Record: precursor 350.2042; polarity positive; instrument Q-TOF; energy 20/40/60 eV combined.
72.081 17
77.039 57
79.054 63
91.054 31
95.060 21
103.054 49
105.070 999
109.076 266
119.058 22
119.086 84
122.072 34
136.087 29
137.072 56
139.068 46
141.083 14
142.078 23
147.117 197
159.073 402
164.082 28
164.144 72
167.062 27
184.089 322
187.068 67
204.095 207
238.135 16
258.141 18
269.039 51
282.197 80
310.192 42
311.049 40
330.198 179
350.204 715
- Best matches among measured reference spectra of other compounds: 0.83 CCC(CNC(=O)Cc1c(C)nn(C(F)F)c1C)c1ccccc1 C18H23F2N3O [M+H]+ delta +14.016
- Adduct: [M+H]+
- Neutral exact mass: 349.1966
- Possible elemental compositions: C19H25F2N3O (+1.0 ppm), C14H23N9O2 (-1.6 ppm), C15H32N3O2PS (+4.7 ppm), C13H28ClN7O2 (-6.8 ppm), C18H33Cl2NO (+8.6 ppm); 28 CHNOPSFCl formulas within 10 ppm
- Candidate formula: C19H25F2N3O
- Identify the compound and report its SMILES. Cc1cccc(C(C)(C)CNC(=O)Cc2c(C)nn(C(F)F)c2C)c1
